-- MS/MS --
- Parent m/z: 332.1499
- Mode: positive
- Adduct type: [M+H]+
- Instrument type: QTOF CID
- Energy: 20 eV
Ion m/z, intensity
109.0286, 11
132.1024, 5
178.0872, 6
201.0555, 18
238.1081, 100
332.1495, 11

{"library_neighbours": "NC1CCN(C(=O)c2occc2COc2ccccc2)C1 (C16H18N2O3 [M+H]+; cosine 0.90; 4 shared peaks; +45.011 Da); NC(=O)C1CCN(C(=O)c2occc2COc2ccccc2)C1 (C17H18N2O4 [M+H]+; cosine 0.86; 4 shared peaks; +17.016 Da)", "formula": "C18H21NO5", "groups": "amide, methoxy, benzene ring, morpholine, furan", "smiles": "COCC1CN(C(=O)c2occc2COc2ccccc2)CCO1"}
